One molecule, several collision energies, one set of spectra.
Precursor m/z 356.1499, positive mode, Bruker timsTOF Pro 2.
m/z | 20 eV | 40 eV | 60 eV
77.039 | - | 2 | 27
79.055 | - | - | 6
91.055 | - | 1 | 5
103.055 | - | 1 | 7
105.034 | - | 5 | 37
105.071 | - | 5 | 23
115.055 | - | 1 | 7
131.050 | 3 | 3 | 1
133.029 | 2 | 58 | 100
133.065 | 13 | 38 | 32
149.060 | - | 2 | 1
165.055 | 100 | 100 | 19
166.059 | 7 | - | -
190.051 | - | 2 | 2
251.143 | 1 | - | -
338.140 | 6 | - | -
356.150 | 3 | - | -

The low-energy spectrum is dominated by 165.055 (C9H9O3+), the high-energy spectrum by 133.029 (C8H5O2+).
What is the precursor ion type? [M+H]+
Formula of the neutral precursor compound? C20H21NO5
Elucidated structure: COc1ccc(CNC(=O)CC2OCCc3ccccc32)cc1C(=O)O
